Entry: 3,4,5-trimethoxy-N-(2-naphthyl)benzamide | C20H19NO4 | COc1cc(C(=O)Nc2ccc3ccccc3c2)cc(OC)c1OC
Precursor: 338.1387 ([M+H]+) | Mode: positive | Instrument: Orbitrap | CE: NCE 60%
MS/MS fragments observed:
Big peaks (> 30 %): m/z 124.0517 [C7H8O2+] 139.0751 [C8H11O2+] 152.0466 [C8H8O3+] 195.0650 [C10H11O4+]
Mid-size peaks (5–30 %): m/z 79.0540 81.0333 109.0646 [C7H9O+] 167.0702 [C9H11O3+]
